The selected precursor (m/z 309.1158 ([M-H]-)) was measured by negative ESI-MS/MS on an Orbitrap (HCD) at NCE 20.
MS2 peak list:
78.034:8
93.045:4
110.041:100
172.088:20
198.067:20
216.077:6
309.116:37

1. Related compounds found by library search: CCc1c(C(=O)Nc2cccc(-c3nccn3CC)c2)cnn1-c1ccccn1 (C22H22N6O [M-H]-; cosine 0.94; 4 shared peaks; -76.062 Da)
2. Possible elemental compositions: C17H15FN4O (+0.3 ppm), C9H16F6N4O (+0.8 ppm), C17H23FS2 (+1.8 ppm), C20H14N4 (+4.0 ppm), C16H19FO5 (+4.6 ppm); 18 CHNOPSFCl formulas within 5 ppm
3. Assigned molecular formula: C17H15FN4O
4. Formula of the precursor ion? C17H14FN4O-
5. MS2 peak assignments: 198.067 C11H8N3O-; 172.088 C10H10N3-; 110.041 C6H5FN-; 93.045 C5H5N2-; 78.034 C5H4N-
6. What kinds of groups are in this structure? amide, benzene ring, pyridine, pyrazole, aryl fluoride
7. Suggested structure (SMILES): CCc1c(C(=O)Nc2cccc(F)c2)cnn1-c1ccccn1
